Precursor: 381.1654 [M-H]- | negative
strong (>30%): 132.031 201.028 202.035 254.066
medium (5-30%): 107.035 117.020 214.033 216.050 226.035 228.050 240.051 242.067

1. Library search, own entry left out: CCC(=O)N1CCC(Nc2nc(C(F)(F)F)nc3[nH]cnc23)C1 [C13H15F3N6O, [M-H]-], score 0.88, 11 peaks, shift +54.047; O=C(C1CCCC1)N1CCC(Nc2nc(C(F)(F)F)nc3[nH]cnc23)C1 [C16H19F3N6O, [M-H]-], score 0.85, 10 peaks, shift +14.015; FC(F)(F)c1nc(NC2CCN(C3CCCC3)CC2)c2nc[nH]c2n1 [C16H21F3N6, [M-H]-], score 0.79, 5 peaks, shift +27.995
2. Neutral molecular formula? C17H21F3N6O
3. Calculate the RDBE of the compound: 9
4. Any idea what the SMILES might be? O=C(C1CCCCC1)N1CCC(Nc2nc(C(F)(F)F)nc3[nH]cnc23)C1
5. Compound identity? N-(1-cyclohexanecarbonylpyrrolidin-3-yl)-2-(trifluoromethyl)-9H-purin-6-amine
6. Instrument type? Bruker timsTOF Pro 2
7. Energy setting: 60 eV
8. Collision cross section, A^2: 199.4
